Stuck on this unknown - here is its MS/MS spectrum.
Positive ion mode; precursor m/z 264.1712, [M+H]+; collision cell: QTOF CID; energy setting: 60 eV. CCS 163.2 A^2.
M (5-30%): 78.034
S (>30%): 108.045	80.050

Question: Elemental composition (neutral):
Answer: C14H21N3O2
Question: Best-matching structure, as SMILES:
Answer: Cn1cccc1C(=O)N1CCN(C2CCOC2)CC1
